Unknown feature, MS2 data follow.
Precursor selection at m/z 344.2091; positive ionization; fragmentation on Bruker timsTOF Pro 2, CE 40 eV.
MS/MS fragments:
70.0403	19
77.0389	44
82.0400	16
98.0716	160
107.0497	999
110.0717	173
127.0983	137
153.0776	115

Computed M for [M+H]+: 344.2091 - 1.0073 = 343.2018
Taking C18H25N5O2 from the 27 candidates at 10 ppm (+2.9 ppm error, RDBE 9).
Fragment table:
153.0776 C6H9N4O+, loss of C12H17NO
127.0983 C5H11N4+, loss of C13H15NO2
110.0717 C5H8N3+, loss of C13H18N2O2
107.0497 C7H7O+, loss of C11H19N5O; hydroxybenzyl
98.0716 C4H8N3+, loss of C14H18N2O2
77.0389 C6H5+, loss of C12H21N5O2; phenyl
Output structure CCn1cnnc1CNC(=O)NCc1ccc(OC2CCCC2)cc1, formula C18H25N5O2.
